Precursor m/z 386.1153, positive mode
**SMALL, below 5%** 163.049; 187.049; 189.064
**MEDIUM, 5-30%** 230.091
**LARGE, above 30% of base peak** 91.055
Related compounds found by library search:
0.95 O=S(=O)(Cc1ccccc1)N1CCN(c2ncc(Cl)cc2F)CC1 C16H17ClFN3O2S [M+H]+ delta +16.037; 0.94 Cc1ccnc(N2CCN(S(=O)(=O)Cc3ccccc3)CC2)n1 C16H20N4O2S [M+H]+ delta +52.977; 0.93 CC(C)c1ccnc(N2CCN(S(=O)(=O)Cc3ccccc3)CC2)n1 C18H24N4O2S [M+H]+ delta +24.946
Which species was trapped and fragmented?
[M+H]+
Formulas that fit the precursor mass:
C17H18F3N3O2S (+2.2 ppm), C11H21Cl2F4N5O (+5.4 ppm), C15H12FN9O3 (+8.6 ppm); 140 CHNOPSFCl formulas within 10 ppm
Molecular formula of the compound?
C17H18F3N3O2S
Determine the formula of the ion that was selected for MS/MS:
C17H19F3N3O2S+
Which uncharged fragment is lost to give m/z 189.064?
C9H11NO2S
Structure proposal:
O=S(=O)(Cc1ccccc1)N1CCN(c2ccc(C(F)(F)F)cn2)CC1
MS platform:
Bruker timsTOF Pro 2
CE:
40 eV
CCS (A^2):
181.3
